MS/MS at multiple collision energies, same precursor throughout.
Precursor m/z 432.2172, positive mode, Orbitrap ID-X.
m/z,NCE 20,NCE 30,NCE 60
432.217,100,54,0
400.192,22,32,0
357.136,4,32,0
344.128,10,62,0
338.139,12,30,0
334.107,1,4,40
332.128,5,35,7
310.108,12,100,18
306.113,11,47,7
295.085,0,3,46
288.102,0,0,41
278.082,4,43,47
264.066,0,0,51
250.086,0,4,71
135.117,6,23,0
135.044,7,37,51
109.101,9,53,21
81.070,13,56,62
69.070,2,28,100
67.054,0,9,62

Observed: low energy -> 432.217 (C27H30NO4+) base peak; high energy -> 69.070 (C5H9+) base peak.
1. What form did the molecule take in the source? [M+H-H2O]+
2. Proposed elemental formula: C27H31NO5
3. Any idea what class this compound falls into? Quinolines and derivatives / Phenylquinolines
4. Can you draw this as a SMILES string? COc1ccc(C2(O)c3c(ccc4c3OC(C)(CCC=C(C)C)C=C4)NC(=O)C2OC)cc1
